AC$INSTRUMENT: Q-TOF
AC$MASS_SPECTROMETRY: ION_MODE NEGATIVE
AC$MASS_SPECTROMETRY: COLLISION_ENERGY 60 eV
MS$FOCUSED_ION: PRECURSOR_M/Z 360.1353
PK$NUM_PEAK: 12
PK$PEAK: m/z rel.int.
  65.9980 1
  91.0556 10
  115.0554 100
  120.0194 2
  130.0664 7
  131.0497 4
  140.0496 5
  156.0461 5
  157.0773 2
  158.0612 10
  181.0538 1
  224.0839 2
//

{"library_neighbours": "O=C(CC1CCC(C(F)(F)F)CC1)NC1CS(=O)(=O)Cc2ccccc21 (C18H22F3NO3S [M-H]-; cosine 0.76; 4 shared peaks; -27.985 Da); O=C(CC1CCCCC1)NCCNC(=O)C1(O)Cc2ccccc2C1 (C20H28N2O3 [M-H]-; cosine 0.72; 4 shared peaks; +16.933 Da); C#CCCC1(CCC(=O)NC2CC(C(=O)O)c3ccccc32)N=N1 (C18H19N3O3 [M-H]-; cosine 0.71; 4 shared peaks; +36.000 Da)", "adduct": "[M-H]-", "formula": "C21H19N3O3", "precursor_ion": "C21H18N3O3-", "smiles": "O=C(NC1(C(=O)O)Cc2ccccc2C1)c1cnn(Cc2ccccc2)c1"}
